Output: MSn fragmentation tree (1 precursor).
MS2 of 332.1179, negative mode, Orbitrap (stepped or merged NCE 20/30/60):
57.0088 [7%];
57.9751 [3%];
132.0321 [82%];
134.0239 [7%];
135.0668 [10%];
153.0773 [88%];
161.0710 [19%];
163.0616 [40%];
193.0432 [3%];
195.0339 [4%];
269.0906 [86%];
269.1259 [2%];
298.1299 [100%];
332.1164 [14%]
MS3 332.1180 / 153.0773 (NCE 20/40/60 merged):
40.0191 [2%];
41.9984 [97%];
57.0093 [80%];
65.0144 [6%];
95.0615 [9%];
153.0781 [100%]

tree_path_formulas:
C15H18N5O2S-, minus C9H9NOS gives C6H9N4O-
Question: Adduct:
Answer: [M-H]-
Question: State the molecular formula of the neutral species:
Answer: C15H19N5O2S
Question: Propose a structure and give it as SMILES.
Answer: CCOc1ccc(NC(=S)NNC(=O)c2cc(C)n(C)n2)cc1
